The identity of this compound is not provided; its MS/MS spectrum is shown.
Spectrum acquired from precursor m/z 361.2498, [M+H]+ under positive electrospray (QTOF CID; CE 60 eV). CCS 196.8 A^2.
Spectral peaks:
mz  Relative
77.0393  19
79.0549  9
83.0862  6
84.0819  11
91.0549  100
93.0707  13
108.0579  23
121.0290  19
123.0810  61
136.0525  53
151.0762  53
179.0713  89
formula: C21H32N2O3
groups: amide; methoxy; tertiary amine; benzene ring; piperidine
smiles: COc1cc(C(=O)NC2CCN(C3CCCCC3)CC2)cc(OC)c1C
